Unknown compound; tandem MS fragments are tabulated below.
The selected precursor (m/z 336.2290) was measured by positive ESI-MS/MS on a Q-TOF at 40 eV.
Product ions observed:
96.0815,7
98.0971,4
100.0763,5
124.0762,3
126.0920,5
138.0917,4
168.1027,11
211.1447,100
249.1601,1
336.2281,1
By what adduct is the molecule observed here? [M+H]+. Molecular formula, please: C18H29N3O3. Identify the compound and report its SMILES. CC(C)(C)c1cnc(CN2CCCC(C(=O)N3CCOCC3)C2)o1. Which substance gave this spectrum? 4-{1-[(5-tert-butyl-1,3-oxazol-2-yl)methyl]piperidine-3-carbonyl}morpholine.
